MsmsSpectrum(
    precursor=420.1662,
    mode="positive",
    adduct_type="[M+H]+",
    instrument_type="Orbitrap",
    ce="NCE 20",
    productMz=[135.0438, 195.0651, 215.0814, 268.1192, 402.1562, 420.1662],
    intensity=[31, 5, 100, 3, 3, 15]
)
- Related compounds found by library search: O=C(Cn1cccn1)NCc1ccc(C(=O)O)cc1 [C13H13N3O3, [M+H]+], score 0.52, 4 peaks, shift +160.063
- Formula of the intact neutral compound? C22H21N5O4
- Formula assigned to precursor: C22H22N5O4+
- Top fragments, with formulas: 402.1562 C22H20N5O3+, 215.0814 C12H11N2O2+
- Mass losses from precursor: H2O (water) to 402.1562
- Which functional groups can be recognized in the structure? amide; methoxy; benzene ring
- SMILES: COc1ccc(-c2nc(CNC(=O)c3ccc(-c4noc(C(C)C)n4)cc3)no2)cc1
- Structure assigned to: N-{[5-(4-METHOXYPHENYL)-1,2,4-OXADIAZOL-3-YL]METHYL}-4-[5-(PROPAN-2-YL)-1,2,4-OXADIAZOL-3-YL]BENZAMIDE
